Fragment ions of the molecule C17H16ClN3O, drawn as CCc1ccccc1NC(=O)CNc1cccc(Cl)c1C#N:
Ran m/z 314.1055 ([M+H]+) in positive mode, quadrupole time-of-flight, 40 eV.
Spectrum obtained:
m/z 165.0221  1.00 C8H6ClN2+ / 122.0970  0.65 C8H12N+ / 138.0111  0.16 C7H5ClN+ / 105.0702  0.07 C8H9+ / 94.0650  0.07 C6H8N+ / 120.0812  0.05 C8H10N+ / 106.0654  0.04 C7H8N+ / 102.0341  0.04 C7H4N+ / 79.0546  0.02 C6H7+ / 93.0574  0.02 C6H7N+.
Ion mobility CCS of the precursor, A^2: 172.7
